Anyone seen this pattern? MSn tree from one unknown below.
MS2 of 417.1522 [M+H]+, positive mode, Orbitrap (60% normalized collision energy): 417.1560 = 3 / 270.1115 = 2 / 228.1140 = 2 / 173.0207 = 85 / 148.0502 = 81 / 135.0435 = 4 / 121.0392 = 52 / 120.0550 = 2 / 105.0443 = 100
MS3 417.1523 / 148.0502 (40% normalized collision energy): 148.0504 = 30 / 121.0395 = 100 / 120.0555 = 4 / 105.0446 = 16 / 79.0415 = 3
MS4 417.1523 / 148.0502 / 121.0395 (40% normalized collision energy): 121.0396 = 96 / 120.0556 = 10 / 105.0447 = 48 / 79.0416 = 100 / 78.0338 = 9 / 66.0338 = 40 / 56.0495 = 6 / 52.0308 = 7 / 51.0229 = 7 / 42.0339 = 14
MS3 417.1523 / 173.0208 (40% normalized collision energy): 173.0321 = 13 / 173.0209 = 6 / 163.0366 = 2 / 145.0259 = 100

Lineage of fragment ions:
C21H20F3N4O2+, minus C14H14F3NO gives C7H6N3O+, minus CHN gives C6H5N2O+
C21H20F3N4O2+, minus C13H16N4O gives C8H4F3O+
formula: C21H19F3N4O2
name: N-{1-[3-(pyridin-4-yl)-1,2,4-oxadiazol-5-yl]cyclohexyl}-4-(trifluoromethyl)benzamide
smiles: C1(NC(=O)c2ccc(C(F)(F)F)cc2)(c2nc(-c3ccncc3)no2)CCCCC1
